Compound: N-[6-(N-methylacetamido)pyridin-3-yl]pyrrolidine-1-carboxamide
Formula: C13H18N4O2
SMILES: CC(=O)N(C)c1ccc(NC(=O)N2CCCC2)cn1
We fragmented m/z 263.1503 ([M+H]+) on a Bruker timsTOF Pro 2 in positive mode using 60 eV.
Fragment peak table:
**big peaks** 150.0666 [C7H8N3O+],135.0431
**mid-size peaks** 148.0510 [C7H6N3O+],119.0242 [C6H3N2O+],109.0396,108.0318,107.0481,80.0369 [C4H4N2+]
